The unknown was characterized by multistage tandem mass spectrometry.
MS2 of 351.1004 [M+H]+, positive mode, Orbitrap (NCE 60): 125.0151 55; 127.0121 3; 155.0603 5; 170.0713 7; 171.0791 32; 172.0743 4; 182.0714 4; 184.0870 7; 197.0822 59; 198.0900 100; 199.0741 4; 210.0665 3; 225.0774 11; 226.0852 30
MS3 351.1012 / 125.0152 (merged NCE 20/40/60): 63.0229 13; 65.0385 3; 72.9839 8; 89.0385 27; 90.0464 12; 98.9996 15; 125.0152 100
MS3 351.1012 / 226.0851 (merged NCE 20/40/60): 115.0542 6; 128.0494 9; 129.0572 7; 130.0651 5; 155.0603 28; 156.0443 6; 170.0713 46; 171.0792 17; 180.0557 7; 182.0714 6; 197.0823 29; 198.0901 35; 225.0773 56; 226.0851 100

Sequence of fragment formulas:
C19H16ClN4O+, minus C12H10N4O gives C7H6Cl+
C19H16ClN4O+, minus C7H6Cl gives C12H10N4O+
Q: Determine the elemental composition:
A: C19H15ClN4O
Q: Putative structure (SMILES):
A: Nc1n[nH]c2cc(-c3ccc(=O)n(Cc4cccc(Cl)c4)c3)ccc12
